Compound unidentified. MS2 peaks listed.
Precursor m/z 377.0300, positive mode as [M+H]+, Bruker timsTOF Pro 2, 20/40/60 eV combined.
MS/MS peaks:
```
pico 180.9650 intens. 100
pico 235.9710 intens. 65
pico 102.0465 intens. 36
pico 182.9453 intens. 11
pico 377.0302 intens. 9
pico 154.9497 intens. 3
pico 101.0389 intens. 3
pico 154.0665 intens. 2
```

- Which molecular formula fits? C17H14BrFN2O2
- Structure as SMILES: C(Nc1cc(OC)ccc1F)c1ncc(-c2ccccc2Br)o1
